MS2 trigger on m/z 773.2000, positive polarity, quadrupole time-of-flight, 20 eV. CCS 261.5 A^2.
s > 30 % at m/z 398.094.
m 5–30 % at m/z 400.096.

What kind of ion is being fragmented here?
[2M+Na]+
Based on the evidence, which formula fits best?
C21H17N3O2S
